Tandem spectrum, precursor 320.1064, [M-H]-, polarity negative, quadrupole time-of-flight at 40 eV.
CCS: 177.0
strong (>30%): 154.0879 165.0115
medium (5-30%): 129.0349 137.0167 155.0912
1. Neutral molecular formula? C17H20ClNO3
2. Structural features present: carboxylic acid; amide; benzene ring; piperidine; aryl chloride
3. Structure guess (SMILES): c1ccc(CCC(=O)N2CCC3(CC2)CC3C(=O)O)c(Cl)c1
